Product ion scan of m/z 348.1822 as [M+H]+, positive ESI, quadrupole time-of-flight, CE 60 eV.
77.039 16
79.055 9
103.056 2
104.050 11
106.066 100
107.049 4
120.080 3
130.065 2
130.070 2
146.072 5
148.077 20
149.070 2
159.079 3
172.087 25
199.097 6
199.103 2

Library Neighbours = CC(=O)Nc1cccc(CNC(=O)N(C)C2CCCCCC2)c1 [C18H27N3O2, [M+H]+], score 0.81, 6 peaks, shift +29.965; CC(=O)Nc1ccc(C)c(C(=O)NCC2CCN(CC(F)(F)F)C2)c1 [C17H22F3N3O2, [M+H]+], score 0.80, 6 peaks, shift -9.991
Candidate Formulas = C20H21N5O (+0.9 ppm), C11H27ClFN5O4 (+3.9 ppm), C15H21F4N5 (+4.7 ppm), C11H28Cl2FN7 (-5.2 ppm); 41 CHNOPSFCl formulas within 10 ppm
Formula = C20H21N5O
Fragments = 172.087 C10H10N3+; 148.077 C9H10NO+; 106.066 C7H8N+; 104.050 C7H6N+; 77.039 C6H5+
Name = N-[3-({3-phenyl-5H,6H,7H,8H-[1,2,4]triazolo[4,3-a]pyrazin-7-yl}methyl)phenyl]acetamide
Smiles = N1(Cc2cccc(NC(C)=O)c2)CCn2c(nnc2-c2ccccc2)C1
